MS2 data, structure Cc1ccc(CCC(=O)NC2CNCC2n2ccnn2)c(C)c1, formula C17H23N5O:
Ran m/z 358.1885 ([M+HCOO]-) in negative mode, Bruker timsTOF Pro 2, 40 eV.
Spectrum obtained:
124.088,100 122.073,24 157.066,20 159.083,8 81.046,8 93.046,2
